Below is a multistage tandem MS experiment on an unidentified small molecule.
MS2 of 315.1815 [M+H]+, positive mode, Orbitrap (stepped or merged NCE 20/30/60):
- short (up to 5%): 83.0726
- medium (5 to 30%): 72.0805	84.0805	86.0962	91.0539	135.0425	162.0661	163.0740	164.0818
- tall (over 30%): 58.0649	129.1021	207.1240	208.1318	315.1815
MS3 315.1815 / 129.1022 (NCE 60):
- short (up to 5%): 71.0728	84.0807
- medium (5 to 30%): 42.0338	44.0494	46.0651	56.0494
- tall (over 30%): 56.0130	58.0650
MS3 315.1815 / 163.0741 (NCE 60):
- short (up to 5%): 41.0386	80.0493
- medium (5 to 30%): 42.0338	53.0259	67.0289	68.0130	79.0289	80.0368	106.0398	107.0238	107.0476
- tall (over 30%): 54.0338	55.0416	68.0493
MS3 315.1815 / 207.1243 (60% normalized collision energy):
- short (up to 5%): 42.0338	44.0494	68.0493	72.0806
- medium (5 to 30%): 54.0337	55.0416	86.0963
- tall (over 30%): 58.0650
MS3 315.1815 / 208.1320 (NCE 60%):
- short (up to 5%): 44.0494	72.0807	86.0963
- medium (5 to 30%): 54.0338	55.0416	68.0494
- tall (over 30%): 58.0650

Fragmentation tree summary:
C17H23N4O2+, minus C9H14NO gives C8H9N3O+
C17H23N4O2+, minus C7H8O gives C10H15N4O+
C17H23N4O2+, minus C7H7O gives C10H16N4O+
1. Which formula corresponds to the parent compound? C17H22N4O2
2. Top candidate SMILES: Cc1ccc(OCc2nc(C#N)c(NCCCN(C)C)o2)cc1
